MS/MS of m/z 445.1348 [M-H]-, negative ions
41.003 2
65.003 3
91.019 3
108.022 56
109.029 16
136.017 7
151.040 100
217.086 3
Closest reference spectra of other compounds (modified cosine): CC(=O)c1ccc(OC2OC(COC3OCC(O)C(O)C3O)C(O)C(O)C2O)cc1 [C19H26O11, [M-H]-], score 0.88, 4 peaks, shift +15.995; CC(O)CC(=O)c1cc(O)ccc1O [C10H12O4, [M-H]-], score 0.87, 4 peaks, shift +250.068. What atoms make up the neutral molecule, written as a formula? C19H26O12. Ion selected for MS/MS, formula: C19H25O12-. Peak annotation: 151.040 C8H7O3-, 136.017 C7H4O3-, 109.029 C6H5O2-, 108.022 C6H4O2-, 91.019 C6H3O-. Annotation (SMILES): CC(=O)c1ccc(OC2OCC(O)C(O)C2OC2(CO)OC(CO)C(O)C2O)c(O)c1. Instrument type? Orbitrap ID-X, MSn scans merged into one pseudo-MS2. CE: NCE 20/30/40/60 merged.
